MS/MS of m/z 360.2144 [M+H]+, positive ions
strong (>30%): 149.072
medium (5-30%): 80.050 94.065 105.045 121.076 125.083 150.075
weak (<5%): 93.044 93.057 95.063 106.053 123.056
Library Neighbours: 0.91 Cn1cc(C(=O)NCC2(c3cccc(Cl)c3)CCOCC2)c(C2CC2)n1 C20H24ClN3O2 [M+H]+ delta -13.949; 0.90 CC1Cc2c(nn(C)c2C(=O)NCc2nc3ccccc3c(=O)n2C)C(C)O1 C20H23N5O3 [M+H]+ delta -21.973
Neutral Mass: 359.2070
Candidate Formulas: C17H25N7O2 (+0.4 ppm), C16H29F4NO3 (-3.4 ppm), C15H30N5O3P (-4.2 ppm), C25H26FN (+6.1 ppm), C16H32ClF2NO3 (+9.0 ppm); 34 CHNOPSFCl formulas within 10 ppm
Formula: C17H25N7O2
Rdbe: 9
Smiles: Cc1n[nH]c(N2CCN(C(=O)c3c4c(nn3C)C(C)OC(C)C4)CC2)n1
Instrument: Bruker timsTOF Pro 2
Collision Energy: 60 eV
Ccs: 194.8
